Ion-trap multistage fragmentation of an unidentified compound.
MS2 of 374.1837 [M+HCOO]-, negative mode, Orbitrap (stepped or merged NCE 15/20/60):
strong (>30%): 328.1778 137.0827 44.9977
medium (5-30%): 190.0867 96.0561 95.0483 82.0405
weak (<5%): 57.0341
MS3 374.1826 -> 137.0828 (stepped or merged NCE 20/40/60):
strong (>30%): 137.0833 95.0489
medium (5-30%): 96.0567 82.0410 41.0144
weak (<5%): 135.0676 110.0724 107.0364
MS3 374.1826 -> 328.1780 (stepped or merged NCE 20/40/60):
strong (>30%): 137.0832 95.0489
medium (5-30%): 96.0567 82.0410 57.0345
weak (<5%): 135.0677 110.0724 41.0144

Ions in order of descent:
C18H24N5O4- -(C12H15NO4)-> C6H9N4-
C18H24N5O4- -(CH2O2)-> C17H22N5O2-
Provide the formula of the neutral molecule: C17H23N5O2
Give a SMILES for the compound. Cc1nc2n(n1)CCN(C(=O)NCc1ccc(C(C)(C)O)cc1)C2
